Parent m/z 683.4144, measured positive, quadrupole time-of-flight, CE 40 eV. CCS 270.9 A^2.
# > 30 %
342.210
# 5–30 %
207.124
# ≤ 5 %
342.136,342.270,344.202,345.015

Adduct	[2M+H]+
Formula	C16H25F2N5O
Fragments	342.210 C16H26F2N5O+, 207.124 C10H15N4O+
Smiles	CC(C)c1nnc2n1CC(NC(=O)N1CCC(F)(F)C(C)C1)CC2
